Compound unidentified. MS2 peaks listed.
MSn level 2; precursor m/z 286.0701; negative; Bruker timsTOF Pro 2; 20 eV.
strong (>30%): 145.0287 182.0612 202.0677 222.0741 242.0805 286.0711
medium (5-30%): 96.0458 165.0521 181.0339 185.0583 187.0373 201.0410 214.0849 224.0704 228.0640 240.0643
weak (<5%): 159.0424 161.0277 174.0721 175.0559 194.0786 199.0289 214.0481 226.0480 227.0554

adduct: [M-H]-
formula: C13H12F3NO3
smiles: C=CCN(CC(=O)O)C(=O)c1cccc(C(F)(F)F)c1
name: 2-[N-(prop-2-en-1-yl)-1-[3-(trifluoromethyl)phenyl]formamido]acetic acid
